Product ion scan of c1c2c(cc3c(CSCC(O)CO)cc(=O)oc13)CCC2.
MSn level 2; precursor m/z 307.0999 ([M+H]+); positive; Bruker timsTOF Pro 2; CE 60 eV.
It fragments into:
115.055|62.2; 128.063|91.9; 129.070|48.5; 143.086|42.8; 153.070|31.3; 157.065|35.1; 171.081|100.0; 200.084|34.2
